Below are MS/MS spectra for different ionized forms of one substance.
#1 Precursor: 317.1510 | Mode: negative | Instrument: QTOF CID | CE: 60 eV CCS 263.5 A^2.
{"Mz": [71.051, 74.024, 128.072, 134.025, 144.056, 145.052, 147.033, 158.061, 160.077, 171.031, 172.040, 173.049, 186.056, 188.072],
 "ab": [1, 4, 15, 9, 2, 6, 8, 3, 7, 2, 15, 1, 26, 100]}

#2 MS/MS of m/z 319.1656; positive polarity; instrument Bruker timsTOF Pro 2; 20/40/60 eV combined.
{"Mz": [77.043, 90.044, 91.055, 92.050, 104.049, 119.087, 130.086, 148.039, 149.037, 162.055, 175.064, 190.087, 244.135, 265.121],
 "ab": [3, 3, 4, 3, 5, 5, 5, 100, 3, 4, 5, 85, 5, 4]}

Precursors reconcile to 318.1583 from 317.1510 as [M-H]-, 318.1583 from 319.1656 as [M+H]+.
Question: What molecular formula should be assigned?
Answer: C17H22N2O4
Question: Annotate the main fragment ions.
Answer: from the [M+H]+ precursor, 190.087 C11H12NO2+; 175.064 C10H9NO2+; 148.039 C8H6NO2+; 130.086 C6H12NO2+; 104.049 C7H6N+
Question: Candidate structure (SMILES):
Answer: CC(C)C(NC(=O)COCC1CC1)c1ccc2[nH]c(=O)oc2c1
